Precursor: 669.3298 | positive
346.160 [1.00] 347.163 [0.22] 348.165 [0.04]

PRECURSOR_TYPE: [2M+Na]+
From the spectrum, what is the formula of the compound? C18H23F2NO2
Which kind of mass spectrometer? Bruker timsTOF Pro 2
Which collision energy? 40 eV
Collision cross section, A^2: 263.3
